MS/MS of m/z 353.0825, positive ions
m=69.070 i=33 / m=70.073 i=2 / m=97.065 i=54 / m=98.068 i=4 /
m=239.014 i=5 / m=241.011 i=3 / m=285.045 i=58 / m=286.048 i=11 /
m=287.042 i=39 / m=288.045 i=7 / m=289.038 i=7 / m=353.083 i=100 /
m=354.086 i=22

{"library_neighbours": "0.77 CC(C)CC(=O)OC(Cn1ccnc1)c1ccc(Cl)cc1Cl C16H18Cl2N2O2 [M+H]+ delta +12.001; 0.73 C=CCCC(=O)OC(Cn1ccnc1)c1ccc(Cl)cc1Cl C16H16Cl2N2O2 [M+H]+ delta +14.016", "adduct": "[M+H]+", "formula": "C17H18Cl2N2O2", "fragments": "285.045 C14H15Cl2O2+, 97.065 C6H9O+, 69.070 C5H9+", "smiles": "O=C(OC(Cn1ccnc1)c1ccc(Cl)cc1Cl)C1CCCC1", "name": "1-(2,4-dichlorophenyl)-2-(1H-imidazol-1-yl)ethyl cyclopentanecarboxylate", "instrument": "Bruker timsTOF Pro 2", "collision_energy": "20 eV", "ccs": "184.9"}
